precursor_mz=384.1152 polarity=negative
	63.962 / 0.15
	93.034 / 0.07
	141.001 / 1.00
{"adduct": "[M+Cl]-", "formula": "C17H23N3O3S", "fragments": "63.962 O2S-", "smiles": "Cc1cc(NC(=O)CCCS(=O)(=O)c2ccccc2)n(C(C)C)n1", "instrument": "Orbitrap ID-X", "collision_energy": "NCE 60"}
